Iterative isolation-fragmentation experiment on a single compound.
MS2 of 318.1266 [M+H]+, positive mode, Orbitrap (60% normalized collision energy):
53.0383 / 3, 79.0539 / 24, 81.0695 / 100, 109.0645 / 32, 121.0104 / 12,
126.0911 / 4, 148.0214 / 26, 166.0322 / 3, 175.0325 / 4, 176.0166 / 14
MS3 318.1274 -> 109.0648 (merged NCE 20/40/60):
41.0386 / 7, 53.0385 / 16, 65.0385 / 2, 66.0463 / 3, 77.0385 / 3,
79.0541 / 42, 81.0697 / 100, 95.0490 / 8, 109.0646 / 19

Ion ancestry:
C16H20N3O2S+ -(C9H11N3OS)-> C7H9O+
formula: C16H19N3O2S
smiles: NC(=O)C1CCCCC1NC(=O)Cc1nsc2ccccc12
